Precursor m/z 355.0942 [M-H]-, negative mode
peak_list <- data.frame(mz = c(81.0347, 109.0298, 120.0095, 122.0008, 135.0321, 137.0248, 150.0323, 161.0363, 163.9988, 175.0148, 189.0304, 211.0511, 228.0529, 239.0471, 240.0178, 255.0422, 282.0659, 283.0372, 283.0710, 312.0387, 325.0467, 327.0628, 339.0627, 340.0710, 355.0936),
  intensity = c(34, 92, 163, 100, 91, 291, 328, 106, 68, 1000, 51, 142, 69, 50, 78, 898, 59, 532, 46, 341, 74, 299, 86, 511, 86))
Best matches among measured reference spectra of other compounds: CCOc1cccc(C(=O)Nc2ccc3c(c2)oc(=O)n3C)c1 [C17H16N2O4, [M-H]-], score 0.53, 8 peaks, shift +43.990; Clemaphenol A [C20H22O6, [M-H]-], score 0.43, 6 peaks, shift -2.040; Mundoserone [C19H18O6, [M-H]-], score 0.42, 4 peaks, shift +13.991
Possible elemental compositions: C18H16N2O6 (+1.8 ppm), C17H21ClO6 (-3.3 ppm), C24H17FS (-5.7 ppm), C11H13FN8O5 (+6.1 ppm), C14H17F5N2OS (+9.3 ppm); 113 CHNOPSFCl formulas within 10 ppm
Predicted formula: C18H16N2O6
What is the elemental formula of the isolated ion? C18H15N2O6-
Enter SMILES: COc1cc(C(=O)Nc2ccc3c(c2)oc(=O)n3C)cc2c1OCCO2
Instrument: Bruker timsTOF Pro 2
Energy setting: 40 eV
Collision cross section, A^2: 191.6
